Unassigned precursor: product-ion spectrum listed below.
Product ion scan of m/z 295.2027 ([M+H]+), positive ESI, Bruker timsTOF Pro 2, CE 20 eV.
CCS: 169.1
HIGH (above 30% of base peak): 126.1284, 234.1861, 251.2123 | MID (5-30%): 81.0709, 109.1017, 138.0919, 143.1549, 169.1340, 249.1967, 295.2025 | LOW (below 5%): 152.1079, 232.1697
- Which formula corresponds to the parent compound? C16H26N2O3
- Identify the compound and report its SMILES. NCC1CCC(CNC(=O)C2(C(=O)O)CC=CCC2)CC1
